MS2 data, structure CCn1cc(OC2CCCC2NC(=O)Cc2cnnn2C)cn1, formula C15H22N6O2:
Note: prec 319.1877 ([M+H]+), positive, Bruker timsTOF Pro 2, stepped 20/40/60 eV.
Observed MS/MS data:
m/z, Height, Annotation
67.0549, 52, C5H7+
68.0503, 68, C4H6N+
84.0816, 205, C5H10N+
85.0406, 38, C3H5N2O+
96.0451, 124, C5H6NO+
96.0815, 133, C6H10N+
97.0641, 431, C6H9O+
108.0812, 139, C7H10N+
111.0555, 43, C5H7N2O+
112.0635, 316, 
113.0714, 799, C5H9N2O+
120.0810, 73, 
124.0510, 156, C5H6N3O+
141.0775, 53, C5H9N4O+
151.1234, 69, C9H15N2+
179.1183, 953, C10H15N2O+
207.1239, 70, C10H15N4O+
250.1559, 43, 
291.1823, 999, 
319.1884, 799, C15H23N6O2+
